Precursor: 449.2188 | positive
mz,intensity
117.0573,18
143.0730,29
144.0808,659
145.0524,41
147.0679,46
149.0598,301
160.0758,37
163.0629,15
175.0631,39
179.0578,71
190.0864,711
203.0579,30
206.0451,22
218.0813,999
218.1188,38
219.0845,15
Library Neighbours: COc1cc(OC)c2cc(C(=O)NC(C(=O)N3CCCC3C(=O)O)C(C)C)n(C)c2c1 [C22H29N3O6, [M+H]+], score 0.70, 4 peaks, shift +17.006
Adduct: [M+H]+
Formula: C25H28N4O4
Class: Carboxylic acids and derivatives
Smiles: COc1ccc(OC)c2c1cc(C(=O)NC(C)C(=O)NCCc1c[nH]c3ccccc13)n2C
Instrument: Orbitrap ID-X
Collision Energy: NCE 60
